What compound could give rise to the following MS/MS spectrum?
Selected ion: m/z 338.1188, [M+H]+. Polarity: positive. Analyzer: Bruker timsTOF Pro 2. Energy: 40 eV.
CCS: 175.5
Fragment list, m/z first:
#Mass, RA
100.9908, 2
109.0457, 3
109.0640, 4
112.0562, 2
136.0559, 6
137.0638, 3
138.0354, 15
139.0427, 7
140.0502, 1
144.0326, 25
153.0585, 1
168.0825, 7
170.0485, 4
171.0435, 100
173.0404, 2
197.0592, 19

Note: [M+H]+ assumed; M = 338.1188 - 1.0073 = 337.1115 Da.
formula_candidates=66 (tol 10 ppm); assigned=C15H17ClFN5O; error=+2.8 ppm; rdbe=9
Annotated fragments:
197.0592 C8H10ClN4+, loss of C7H8FNO
171.0435 C6H8ClN4+, loss of C9H10FNO
170.0485 C7H9ClN3+, loss of C8H9FN2O
168.0825 C9H11FNO+, loss of C6H7ClN4
138.0354 C7H5FNO+, loss of C8H13ClN4
136.0559 C8H7FN+, loss of C7H11ClN4O
109.0640 C7H9O+, loss of C8H9ClFN5
Fragment-to-structure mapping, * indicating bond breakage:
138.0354 *N(*)c1ccc(F)cc1OC
109.0640 *c1ccc(*)c(OC)c1
We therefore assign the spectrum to COc1cc(F)ccc1N1CCN(c2ncnc(N)c2Cl)CC1, a compound of formula C15H17ClFN5O.
